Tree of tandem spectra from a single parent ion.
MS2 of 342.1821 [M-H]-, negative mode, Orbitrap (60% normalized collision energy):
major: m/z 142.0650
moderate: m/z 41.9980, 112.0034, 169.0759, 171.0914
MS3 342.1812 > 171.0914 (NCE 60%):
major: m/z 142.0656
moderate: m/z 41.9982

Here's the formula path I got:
C19H24N3O3- -(C11H11N2)-> C8H13NO3-
Neutral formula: C19H25N3O3
Propose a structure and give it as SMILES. COC(=O)C(CC(C)C)NC(=O)N1CCc2c([nH]c3ccccc23)C1
